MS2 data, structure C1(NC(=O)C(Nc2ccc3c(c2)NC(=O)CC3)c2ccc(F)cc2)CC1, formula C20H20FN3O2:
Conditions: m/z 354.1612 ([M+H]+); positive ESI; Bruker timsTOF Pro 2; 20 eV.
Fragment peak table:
Mz 297.104 int 31.1
Mz 269.109 int 48.2
Mz 192.082 int 8.5
Mz 164.087 int 100.0
Mz 162.079 int 12.8
Mz 149.040 int 7.4
Mz 147.061 int 20.9
Mz 121.045 int 14.8
